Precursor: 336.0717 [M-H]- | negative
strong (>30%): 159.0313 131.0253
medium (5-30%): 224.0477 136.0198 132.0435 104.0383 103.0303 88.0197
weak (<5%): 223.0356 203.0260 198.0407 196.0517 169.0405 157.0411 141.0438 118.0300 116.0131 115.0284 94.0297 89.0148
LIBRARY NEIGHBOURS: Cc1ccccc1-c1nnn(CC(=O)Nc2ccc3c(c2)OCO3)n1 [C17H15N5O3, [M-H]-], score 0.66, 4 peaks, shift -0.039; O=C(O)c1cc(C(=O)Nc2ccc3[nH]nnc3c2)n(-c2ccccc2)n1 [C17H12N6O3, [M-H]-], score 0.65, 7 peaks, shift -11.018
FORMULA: C14H10F3N5O2
PRECURSOR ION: C14H9F3N5O2-
SMILES: FC(F)(F)COc1cccc(C(=O)Nc2ccc3[nH]nnc3c2)n1
INSTRUMENT: Bruker timsTOF Pro 2
COLLISION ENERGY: 60 eV
CCS: 180.1
